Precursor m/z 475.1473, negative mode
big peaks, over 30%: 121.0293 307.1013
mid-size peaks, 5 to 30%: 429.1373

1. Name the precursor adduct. [M+HCOO]-
2. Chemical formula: C19H26O11
3. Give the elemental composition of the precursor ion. C20H27O13-
4. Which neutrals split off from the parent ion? CH2O2 (formic acid from the adduct) to 429.1373
5. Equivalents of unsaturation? 7
6. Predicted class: Organooxygen compounds / Carbohydrates and carbohydrate conjugates
7. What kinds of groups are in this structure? ester, alcohol, glycoside, benzene ring
8. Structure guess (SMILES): O=C(OCC1OC(OC2COC(CO)C(O)C2O)C(O)C(O)C1O)c1ccccc1
9. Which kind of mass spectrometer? Orbitrap ID-X
10. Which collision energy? NCE 15
